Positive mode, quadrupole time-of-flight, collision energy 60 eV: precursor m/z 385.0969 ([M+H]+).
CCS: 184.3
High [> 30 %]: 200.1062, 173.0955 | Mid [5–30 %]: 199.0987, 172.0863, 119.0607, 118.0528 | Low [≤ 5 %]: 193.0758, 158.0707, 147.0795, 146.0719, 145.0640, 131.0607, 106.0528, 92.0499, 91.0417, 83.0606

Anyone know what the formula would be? C18H16N4O4S
What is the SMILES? O=C(O)c1cccc(S(=O)(=O)Nc2cccc(-c3nnc4n3CCC4)c2)c1
